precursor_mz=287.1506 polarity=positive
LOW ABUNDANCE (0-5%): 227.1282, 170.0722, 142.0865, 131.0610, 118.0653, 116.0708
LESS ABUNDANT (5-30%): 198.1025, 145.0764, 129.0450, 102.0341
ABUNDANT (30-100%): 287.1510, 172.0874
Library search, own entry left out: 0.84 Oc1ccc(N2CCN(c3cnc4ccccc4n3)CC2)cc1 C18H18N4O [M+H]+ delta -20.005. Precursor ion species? [M+H]+. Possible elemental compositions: C15H18N4O2 (+1.2 ppm), C10H21F3N4S (-2.0 ppm), C10H18F4N4O (+5.8 ppm), C10H24FN2O4P (-8.6 ppm), C13H17F3N4 (+9.8 ppm); 24 CHNOPSFCl formulas within 10 ppm. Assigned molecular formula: C15H18N4O2. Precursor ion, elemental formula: C15H19N4O2+. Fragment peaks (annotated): 198.1025 C12H12N3+; 172.0874 C10H10N3+; 129.0450 C8H5N2+; 116.0708 C5H10NO2+. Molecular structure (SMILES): COC(=O)CN1CCN(c2cnc3ccccc3n2)CC1. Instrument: Bruker timsTOF Pro 2. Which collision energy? 20/40/60 eV combined. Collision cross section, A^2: 168.1.
